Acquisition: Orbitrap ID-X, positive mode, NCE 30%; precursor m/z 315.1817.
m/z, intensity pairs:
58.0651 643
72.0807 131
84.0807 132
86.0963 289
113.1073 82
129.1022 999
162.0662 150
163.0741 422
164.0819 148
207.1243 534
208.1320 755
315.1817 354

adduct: [M+H]+
neutral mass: 314.1743
precursor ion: C17H23N4O2+
fragments: 207.1243 C10H15N4O+, 164.0819 C8H10N3O+, 163.0741 C8H9N3O+, 162.0662 C8H8N3O+, 86.0963 C5H12N+, 84.0807 C5H10N+, 72.0807 C4H10N+, 58.0651 C3H8N+
diagnostic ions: 58.0651 = dimethyliminium
formula: C17H22N4O2
rdbe: 9
groups: tertiary amine; nitrile; benzene ring
smiles: Cc1ccc(OCc2nc(C#N)c(NCCCN(C)C)o2)cc1
